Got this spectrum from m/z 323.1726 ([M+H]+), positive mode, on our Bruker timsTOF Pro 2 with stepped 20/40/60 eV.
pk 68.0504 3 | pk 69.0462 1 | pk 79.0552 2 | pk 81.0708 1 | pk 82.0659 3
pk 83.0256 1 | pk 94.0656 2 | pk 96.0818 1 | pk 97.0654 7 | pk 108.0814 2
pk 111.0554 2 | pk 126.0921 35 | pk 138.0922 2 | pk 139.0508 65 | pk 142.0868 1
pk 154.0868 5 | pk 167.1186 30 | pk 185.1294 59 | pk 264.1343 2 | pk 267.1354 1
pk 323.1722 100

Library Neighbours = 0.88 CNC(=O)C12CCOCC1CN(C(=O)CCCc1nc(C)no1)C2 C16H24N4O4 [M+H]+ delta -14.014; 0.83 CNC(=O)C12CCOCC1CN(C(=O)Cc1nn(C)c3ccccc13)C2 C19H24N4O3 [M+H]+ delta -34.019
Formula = C15H22N4O4
Precursor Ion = C15H23N4O4+
Smiles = CNC(=O)C12CCOCC1CN(C(=O)CCc1nc(C)no1)C2
